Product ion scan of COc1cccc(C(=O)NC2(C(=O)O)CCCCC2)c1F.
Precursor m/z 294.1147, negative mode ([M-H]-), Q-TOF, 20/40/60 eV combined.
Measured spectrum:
294.115,100.0% = C15H17FNO4-
246.113,2.8% = C14H16NO3-
230.118,61.3% = C14H16NO2-
215.095,14.8% = C13H13NO2-
214.087,4.9% = C13H12NO2-
186.056,4.6% = C11H8NO2-
172.040,4.7% = C10H6NO2-
125.041,10.2% = C7H6FO-
107.050,2.8% = C7H7O-
105.035,5.8% = C7H5O-
95.030,5.2% = C6H4F-
75.024,2.8% = C6H3-
CCS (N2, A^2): 172.7
